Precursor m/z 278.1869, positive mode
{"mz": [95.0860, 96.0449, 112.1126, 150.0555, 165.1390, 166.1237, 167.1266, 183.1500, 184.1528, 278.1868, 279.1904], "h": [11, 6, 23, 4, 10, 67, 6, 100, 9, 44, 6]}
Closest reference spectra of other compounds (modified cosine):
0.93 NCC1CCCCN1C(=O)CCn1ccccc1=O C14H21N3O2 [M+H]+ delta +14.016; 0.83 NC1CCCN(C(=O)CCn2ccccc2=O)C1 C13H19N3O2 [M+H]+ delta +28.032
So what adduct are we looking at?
[M+H]+
Formula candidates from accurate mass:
C8H23N9S (-0.3 ppm), C15H23N3O2 (+2.2 ppm), C13H28NO3P (-3.8 ppm), C14H28ClNO2 (-4.4 ppm), C8H20FN9O (+7.7 ppm); 7 CHNOPSFCl formulas within 10 ppm
What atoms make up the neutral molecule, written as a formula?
C15H23N3O2
Which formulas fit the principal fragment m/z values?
183.1500 C10H19N2O+; 166.1237 C10H16NO+; 165.1390 C10H17N2+; 112.1126 C7H14N+; 95.0860 C7H11+
Exam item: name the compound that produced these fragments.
1-{3-[2-(aminomethyl)-3-methylpiperidin-1-yl]-3-oxopropyl}-1,2-dihydropyridin-2-one
SMILES:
CC1CCCN(C(=O)CCn2ccccc2=O)C1CN
Instrument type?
Bruker timsTOF Pro 2
Which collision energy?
stepped 20/40/60 eV
Collision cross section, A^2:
159.9
